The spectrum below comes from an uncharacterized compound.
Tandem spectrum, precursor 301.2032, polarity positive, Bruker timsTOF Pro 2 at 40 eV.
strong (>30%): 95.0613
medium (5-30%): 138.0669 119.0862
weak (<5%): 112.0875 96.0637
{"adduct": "[M+H]+", "formula": "C17H24N4O", "groups": "urea, benzene ring, imidazole", "smiles": "Cc1cc(C)cc(CC(C)NC(=O)NCc2nccn2C)c1"}
